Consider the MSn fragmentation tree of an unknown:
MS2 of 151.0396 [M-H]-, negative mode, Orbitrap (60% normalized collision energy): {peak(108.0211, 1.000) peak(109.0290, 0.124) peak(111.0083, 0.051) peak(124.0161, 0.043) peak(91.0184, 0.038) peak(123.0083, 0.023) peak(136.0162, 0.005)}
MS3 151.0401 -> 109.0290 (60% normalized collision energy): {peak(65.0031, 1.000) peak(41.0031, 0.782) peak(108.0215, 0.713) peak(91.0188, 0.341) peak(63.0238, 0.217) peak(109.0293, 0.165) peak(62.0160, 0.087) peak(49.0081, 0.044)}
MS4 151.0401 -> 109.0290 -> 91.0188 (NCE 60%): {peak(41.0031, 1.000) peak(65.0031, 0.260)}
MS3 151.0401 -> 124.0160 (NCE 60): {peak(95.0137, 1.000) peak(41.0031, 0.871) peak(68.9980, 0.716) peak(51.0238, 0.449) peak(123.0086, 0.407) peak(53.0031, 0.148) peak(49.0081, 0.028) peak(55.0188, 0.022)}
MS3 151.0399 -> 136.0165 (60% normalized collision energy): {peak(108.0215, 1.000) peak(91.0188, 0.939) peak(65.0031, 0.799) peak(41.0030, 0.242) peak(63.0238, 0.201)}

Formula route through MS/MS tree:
C8H7O3- -(C2H2O)-> C6H5O2- -(H2O)-> C6H3O-
C8H7O3- -(C2H3)-> C6H4O3-
C8H7O3- -(CH3)-> C7H4O3-
Question: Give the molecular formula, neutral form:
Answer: C8H8O3
Question: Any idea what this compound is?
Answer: 3',4'-Dihydroxyacetophenone
Question: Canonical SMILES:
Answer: CC(=O)c1ccc(O)c(O)c1
Question: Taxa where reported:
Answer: Picea obovata, Picea glauca
